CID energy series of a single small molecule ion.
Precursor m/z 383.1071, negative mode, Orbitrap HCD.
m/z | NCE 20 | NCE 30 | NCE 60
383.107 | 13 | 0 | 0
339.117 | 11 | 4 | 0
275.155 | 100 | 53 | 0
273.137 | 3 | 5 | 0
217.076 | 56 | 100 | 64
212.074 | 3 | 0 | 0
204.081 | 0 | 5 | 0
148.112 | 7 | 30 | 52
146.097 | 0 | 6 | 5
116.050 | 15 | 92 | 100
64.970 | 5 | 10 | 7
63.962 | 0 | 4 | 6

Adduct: [M-H]-
Fragments: 339.117 C19H19N2O2S-; 148.112 C10H14N-; 116.050 C8H6N-; 64.970 HO2S-
Formula: C20H20N2O4S
Name: 2-[butyl(quinolin-8-ylsulfonyl)amino]benzoic acid
Smiles: CCCCN(c1ccccc1C(=O)O)S(=O)(=O)c1cccc2cccnc12
